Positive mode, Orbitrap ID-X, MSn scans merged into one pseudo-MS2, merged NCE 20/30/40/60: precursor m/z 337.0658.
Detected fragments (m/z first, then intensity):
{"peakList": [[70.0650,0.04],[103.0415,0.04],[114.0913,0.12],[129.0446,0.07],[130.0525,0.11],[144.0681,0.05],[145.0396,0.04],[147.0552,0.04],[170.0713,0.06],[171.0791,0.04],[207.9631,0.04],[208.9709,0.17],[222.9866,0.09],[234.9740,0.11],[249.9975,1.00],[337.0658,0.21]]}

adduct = [M+H]+
neutral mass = 336.0586
precursor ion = C14H18BrN4O+
neutral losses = C4H9NO (morpholine) to 249.9975
formula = C14H17BrN4O
rdbe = 8
smiles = C1CN(CCNc2ncc(Br)c3cccnc23)CCO1
